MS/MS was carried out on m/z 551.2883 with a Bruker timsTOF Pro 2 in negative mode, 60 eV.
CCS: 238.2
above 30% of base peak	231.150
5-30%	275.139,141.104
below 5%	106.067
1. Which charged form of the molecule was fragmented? [2M-H]-
2. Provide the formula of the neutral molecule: C15H20N2O3
3. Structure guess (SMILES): Cc1ccc(NC(=O)C2CCCCN2C)cc1C(=O)O
